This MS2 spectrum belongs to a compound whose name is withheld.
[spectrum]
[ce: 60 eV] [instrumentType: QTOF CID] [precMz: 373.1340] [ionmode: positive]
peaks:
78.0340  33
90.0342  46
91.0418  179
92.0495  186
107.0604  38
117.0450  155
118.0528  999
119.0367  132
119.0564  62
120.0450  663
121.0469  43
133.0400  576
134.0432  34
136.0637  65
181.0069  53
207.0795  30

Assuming [M+H]+, what neutral mass results? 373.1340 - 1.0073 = 372.1267 Da.
formula_candidates=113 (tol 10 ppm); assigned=C18H20N4O3S; error=+3.0 ppm; rdbe=11
Observed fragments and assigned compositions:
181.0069 C7H5N2O2S+, loss of C11H16N2O
136.0637 C7H8N2O+, loss of C11H13N2O2S
133.0400 C7H5N2O+, loss of C11H16N2O2S
120.0450 C7H6NO+, loss of C11H15N3O2S
118.0528 C7H6N2+, loss of C11H15N2O3S
117.0450 C7H5N2+, loss of C11H16N2O3S
92.0495 C6H6N+, loss of C12H15N3O3S
91.0418 C6H5N+, loss of C12H16N3O3S
90.0342 C6H4N+, loss of C12H17N3O3S
Fragment-to-structure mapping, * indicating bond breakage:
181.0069 *S(=O)(=O)c1c[nH]c2ncccc12
136.0637 *NC(=O)c1ccc(N*)cc1
133.0400 *NC(=O)c1ccc(N*)cc1
118.0528 *c1c[nH]c2ncccc12
We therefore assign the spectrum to CC(C)(C)NC(=O)c1ccc(NS(=O)(=O)c2c[nH]c3ncccc23)cc1, a compound of formula C18H20N4O3S.
